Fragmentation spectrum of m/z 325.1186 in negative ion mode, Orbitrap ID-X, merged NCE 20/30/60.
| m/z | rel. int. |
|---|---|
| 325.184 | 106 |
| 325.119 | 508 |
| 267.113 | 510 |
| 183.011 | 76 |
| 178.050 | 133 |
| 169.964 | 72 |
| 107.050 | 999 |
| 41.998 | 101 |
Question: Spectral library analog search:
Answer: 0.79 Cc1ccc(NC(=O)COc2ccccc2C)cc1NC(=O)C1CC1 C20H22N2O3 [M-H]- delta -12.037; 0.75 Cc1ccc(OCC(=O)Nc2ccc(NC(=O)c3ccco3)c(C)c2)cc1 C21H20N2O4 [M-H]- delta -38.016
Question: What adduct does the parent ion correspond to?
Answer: [M-H]-
Question: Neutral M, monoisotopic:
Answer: 326.1267
Question: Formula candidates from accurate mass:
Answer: C14H22F3O3P (0.0 ppm), C18H18N2O4 (-2.4 ppm), C9H17F3N8S (+3.0 ppm), C8H19ClF4N6O (+4.2 ppm), C11H24ClN4O3P (-4.8 ppm); 28 CHNOPSFCl formulas within 5 ppm
Question: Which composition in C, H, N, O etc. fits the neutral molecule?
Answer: C18H18N2O4
Question: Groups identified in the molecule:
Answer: amide, lactam, benzene ring
Question: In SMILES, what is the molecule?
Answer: Cc1cccc(OCC(=O)Nc2ccc3c(c2)C(=O)NCCO3)c1
